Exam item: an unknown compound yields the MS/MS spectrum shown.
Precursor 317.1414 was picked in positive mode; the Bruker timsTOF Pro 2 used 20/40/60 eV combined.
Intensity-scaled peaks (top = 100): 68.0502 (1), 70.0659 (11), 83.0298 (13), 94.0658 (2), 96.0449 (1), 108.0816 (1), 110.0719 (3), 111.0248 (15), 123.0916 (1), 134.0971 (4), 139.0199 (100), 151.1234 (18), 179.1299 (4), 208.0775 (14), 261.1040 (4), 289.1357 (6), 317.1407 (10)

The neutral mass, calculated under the [M+H]+ assumption, is 317.1414 - 1.0073 = 316.1341 Da.
Taking C16H17FN4O2 from the 47 candidates at 10 ppm (+1.8 ppm error, RDBE 10).
Assigned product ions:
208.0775 C11H11FNO2+, loss of C5H7N3
139.0199 C7H4FO2+, loss of C9H14N4
111.0248 C6H4FO+, loss of C10H14N4O
83.0298 C5H4F+, loss of C11H14N4O2
70.0659 C4H8N+, loss of C12H10FN3O2; pyrrolinium (proline/pyrrolidine immonium)
Likely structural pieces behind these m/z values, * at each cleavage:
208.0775 *C1CCN(C(=O)c2ccc(O)c(F)c2)C1
139.0199 *C(=O)c1ccc(O)c(F)c1
111.0248 *c1ccc(O)c(F)c1
70.0659 *C1CCN(*)C1
The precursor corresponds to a C16H17FN4O2 species with structure O=C(c1ccc(O)c(F)c1)N1CCC(n2cc(C3CC3)nn2)C1.
